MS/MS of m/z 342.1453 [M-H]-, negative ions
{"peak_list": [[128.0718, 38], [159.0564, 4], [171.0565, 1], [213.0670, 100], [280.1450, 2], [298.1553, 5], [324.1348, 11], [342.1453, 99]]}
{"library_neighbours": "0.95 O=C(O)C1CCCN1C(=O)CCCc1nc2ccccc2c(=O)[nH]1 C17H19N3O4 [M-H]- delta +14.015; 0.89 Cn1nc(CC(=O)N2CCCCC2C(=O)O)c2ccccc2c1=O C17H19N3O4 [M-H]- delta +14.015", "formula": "C18H21N3O4", "precursor_ion": "C18H20N3O4-", "fragments": "324.1348 C18H18N3O3-; 213.0670 C12H9N2O2-; 128.0718 C6H10NO2-", "smiles": "O=c1[nH]c(CCCC(=O)NC2(C(=O)O)CCCC2)nc2ccccc12", "name": "1-[4-(4-oxo-3,4-dihydroquinazolin-2-yl)butanamido]cyclopentane-1-carboxylic acid", "instrument": "Bruker timsTOF Pro 2", "collision_energy": "20 eV", "ccs": "180.5"}
